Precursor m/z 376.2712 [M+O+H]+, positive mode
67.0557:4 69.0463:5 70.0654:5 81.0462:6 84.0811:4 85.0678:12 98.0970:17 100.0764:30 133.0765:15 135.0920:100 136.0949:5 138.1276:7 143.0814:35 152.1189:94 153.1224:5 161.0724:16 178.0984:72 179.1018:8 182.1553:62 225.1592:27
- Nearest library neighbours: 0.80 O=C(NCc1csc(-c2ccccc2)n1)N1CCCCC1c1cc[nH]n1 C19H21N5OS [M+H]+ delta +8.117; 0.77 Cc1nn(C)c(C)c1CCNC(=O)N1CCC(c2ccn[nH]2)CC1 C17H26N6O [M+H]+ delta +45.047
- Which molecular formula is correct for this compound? C20H33N5O
- Assign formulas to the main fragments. 178.0984 C9H12N3O+; 152.1189 C8H14N3+; 135.0920 C8H11N2+
- How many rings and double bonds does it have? 7
- Elucidated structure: N1(C(=O)NCC2CCCN2C2CCCCC2)CCCCC1c1cc[nH]n1
- Which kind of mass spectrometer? Bruker timsTOF Pro 2
- Which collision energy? 40 eV
- Collision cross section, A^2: 190.2
